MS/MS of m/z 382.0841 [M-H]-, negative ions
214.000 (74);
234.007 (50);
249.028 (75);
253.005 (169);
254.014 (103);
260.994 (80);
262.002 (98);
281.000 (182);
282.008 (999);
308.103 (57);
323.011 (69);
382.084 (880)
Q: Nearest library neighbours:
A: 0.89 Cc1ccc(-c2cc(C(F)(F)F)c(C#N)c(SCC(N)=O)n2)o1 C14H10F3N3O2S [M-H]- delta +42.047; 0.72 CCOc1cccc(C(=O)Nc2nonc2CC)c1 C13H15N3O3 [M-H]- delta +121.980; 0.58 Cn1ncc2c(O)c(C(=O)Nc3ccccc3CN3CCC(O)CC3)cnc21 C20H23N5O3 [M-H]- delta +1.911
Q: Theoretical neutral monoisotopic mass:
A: 383.0915
Q: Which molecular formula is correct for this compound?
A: C17H16F3N3O2S
Q: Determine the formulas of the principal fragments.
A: 323.011 C14H6F3N2O2S-, 282.008 C12H5F3N2OS-, 281.000 C12H4F3N2OS-, 262.002 C12H4F2N2OS-, 260.994 C12H3F2N2OS-, 253.005 C11H4F3N2S-, 249.028 C12H4F3N2O-, 234.007 C11H4F2N2S-
Q: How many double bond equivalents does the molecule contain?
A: 10
Q: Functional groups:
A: amide, nitrile, thioether, pyridine, furan, trifluoromethyl
Q: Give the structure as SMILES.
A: CCCNC(=O)CSc1nc(-c2ccc(C)o2)cc(C(F)(F)F)c1C#N
Q: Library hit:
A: 2-{[3-cyano-6-(5-methylfuran-2-yl)-4-(trifluoromethyl)pyridin-2-yl]sulfanyl}-N-propylacetamide
Q: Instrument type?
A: Bruker timsTOF Pro 2
Q: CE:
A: 20/40/60 eV combined
Q: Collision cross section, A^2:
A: 181.9
